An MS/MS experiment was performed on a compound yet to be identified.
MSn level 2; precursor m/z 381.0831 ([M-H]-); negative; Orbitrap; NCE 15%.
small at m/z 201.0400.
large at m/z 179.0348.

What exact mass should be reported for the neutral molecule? 382.0900
Any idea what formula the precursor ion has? C17H17O10-
Major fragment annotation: 201.0400 C8H9O6-; 179.0348 C9H7O4-
Label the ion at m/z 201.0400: C8H9O6-
Which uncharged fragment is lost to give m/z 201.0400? C9H8O4
Diagnostic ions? 179.0348 = caffeate
Which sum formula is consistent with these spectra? C17H18O10
Total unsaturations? 9
Compound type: Hydroxycinnamic acids and derivatives
Groups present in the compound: carboxylic acid, ester, phenol, alcohol, benzene ring
Propose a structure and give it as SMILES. OCC(O)C1OC(C(=O)O)=CC(O)C1OC(=O)C=Cc1ccc(O)c(O)c1
